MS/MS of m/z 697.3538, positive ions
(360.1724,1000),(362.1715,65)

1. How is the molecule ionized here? [2M+Na]+
2. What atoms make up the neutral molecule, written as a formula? C17H27N3O2S
3. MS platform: Bruker timsTOF Pro 2
4. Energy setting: 40 eV
5. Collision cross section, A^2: 277.3
